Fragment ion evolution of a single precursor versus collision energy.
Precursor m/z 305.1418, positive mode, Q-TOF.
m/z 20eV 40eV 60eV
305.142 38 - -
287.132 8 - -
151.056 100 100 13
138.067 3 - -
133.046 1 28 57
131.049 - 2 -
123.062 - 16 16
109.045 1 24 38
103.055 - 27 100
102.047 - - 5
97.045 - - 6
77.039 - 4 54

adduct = [M+H]+
fragments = 151.056 C9H8FO+, 133.046 C9H6F+, 123.062 C8H8F+, 109.045 C7H6F+, 77.039 C6H5+
formula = C15H17FN4O2
smiles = O=C(NC1CCOC1c1ncn[nH]1)c1cc(F)ccc1CC
